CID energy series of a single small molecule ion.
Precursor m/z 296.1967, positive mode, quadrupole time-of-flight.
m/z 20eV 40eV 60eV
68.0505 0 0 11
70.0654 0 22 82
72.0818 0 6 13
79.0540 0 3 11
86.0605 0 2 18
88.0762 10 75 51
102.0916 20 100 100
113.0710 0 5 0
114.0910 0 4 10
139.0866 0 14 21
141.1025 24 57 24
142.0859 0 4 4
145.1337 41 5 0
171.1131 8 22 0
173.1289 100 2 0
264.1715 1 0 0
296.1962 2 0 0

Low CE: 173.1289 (C8H17N2O2+) most intense. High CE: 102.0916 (C5H12NO+) most intense.
- Which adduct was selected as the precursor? [M+H]+
- Fragmentation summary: 173.1289 C8H17N2O2+; 171.1131 C8H15N2O2+; 145.1337 C7H17N2O+; 141.1025 C7H13N2O+; 139.0866 C7H11N2O+; 102.0916 C5H12NO+; 88.0762 C4H10NO+; 86.0605 C4H8NO+
- Which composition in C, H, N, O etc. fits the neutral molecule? C15H25N3O3
- Annotation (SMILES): C(C)(C)C(C#C)NC(=O)N1CCCN(CCOC)C(=O)C1
- Putative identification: 4-(2-methoxyethyl)-N-(4-methylpent-1-yn-3-yl)-3-oxo-1,4-diazepane-1-carboxamide
